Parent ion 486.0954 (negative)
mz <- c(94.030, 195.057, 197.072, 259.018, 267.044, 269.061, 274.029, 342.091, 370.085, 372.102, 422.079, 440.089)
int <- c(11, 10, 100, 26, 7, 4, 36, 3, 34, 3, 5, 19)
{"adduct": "[M+HCOO]-", "formula": "C19H18F3N3O4S", "groups": "alcohol, sulfonamide, benzene ring, pyridine, piperidine, trifluoromethyl", "name": "2,2,2-trifluoro-1-[1-({3-phenyl-[1,2]oxazolo[5,4-b]pyridin-5-yl}sulfonyl)piperidin-4-yl]ethan-1-ol", "smiles": "c1(-c2ccccc2)noc2ncc(S(=O)(=O)N3CCC(C(O)C(F)(F)F)CC3)cc12", "instrument": "Bruker timsTOF Pro 2", "collision_energy": "40 eV", "ccs": "197.1"}
